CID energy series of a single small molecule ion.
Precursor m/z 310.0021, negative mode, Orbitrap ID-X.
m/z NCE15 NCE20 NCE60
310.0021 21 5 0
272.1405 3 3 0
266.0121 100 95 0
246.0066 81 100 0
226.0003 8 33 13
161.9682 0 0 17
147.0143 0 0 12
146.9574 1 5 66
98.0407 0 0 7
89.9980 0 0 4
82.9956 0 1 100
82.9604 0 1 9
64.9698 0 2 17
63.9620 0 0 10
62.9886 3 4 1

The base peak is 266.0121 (C9H10F2NO2S2-) when the collision energy is low and 82.9956 (C4H3S-) when it is high.
ADDUCT: [M-H]-
FRAGMENTS: 266.0121 C9H10F2NO2S2-, 246.0066 C9H9FNO2S2-, 226.0003 C9H8NO2S2-, 82.9956 C4H3S-, 64.9698 HO2S-, 63.9620 O2S-
FORMULA: C10H11F2NO4S2
SMILES: O=C(O)C1CN(S(=O)(=O)c2ccsc2)CCC1(F)F
